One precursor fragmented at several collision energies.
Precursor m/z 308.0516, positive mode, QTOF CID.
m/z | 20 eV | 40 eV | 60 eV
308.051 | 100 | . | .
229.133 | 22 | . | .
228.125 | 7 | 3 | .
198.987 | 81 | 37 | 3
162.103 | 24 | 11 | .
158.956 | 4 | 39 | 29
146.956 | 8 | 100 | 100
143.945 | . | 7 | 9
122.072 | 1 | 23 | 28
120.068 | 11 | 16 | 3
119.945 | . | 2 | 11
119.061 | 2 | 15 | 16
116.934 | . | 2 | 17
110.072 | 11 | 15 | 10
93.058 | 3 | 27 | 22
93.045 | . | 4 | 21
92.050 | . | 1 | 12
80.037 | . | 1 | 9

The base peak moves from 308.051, C12H15BrN5+, at the lowest energy to 146.956, C3H4BrN2+, at the highest.
- Ionization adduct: [M+H]+
- What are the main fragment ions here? 229.133 C12H15N5+; 198.987 C7H8BrN2+; 162.103 C9H12N3+; 158.956 C4H4BrN2+; 146.956 C3H4BrN2+; 122.072 C6H8N3+; 120.068 C7H8N2+; 119.061 C7H7N2+
- Formula: C12H14BrN5
- Structure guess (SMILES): Cc1cnc(NCC2(n3cc(Br)cn3)CC2)nc1
- Assigned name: N-{[1-(4-bromo-1H-pyrazol-1-yl)cyclopropyl]methyl}-5-methylpyrimidin-2-amine
